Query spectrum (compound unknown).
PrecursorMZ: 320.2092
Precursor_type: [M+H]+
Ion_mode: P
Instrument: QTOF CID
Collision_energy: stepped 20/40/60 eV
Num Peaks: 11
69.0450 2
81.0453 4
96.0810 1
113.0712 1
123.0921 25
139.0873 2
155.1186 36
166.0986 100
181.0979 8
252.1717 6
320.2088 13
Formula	C16H25N5O2
Smiles	C1CC2(CCN1C(=O)NCC(C)Cn1cccn1)CNC(=O)C2
